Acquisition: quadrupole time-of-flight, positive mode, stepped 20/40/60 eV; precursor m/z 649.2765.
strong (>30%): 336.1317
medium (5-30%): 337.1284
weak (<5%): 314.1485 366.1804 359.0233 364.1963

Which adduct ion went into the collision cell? [2M+Na]+
Formula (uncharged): C17H19N3O3
